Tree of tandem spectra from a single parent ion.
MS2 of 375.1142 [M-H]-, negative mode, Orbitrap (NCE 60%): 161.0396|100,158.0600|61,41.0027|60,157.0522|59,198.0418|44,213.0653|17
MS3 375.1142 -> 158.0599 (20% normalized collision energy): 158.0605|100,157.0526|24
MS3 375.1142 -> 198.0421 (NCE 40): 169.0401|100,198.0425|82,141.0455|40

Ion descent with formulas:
C22H16FN2O3- -(C12H8FNO2)-> C10H8NO-
C22H16FN2O3- -(C11H10FO)-> C11H6N2O2-
formula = C22H17FN2O3
smiles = CN(Cc1cc(=O)[nH]c2ccccc12)C(=O)c1ccc(-c2ccc(F)cc2)o1
